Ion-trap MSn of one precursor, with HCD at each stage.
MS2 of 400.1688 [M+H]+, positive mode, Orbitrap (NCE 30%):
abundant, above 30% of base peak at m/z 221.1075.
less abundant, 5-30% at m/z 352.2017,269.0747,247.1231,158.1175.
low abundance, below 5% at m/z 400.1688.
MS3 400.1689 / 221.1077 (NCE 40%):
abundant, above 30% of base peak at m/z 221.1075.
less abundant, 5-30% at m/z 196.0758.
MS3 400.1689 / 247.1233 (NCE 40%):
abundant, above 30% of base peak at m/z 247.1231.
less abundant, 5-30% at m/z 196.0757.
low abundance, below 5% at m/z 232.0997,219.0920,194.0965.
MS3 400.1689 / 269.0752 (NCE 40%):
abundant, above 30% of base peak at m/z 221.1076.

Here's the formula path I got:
C21H26N3O3S+, minus C6H13NO3S gives C15H13N2+
C21H26N3O3S+, minus C4H11NO3S gives C17H15N2+
C21H26N3O3S+, minus C6H13NO2 gives C15H13N2OS+
Formula	C21H25N3O3S
Smiles	[O-][S+]1c2ccccc2N=C(N2CCN(CCOCCO)CC2)c2ccccc21
Name	Quetiapine Sulfoxide
